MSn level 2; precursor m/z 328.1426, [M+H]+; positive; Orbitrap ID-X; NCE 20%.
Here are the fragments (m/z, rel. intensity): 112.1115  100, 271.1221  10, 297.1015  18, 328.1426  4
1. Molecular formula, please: C13H21N5O3S
2. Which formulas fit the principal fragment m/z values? 297.1015 C12H17N4O3S+, 271.1221 C11H19N4O2S+, 112.1115 C7H14N+
3. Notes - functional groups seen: amide, imide, tertiary amine, urea, thioether, piperidine
4. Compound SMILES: CNC(=O)NC(=O)CSc1nnc(CN2CCC(C)CC2)o1
5. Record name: N-methyl-N'-[({5-[(4-methyl-1-piperidinyl)methyl]-1,3,4-oxadiazol-2-yl}sulfanyl)acetyl]urea
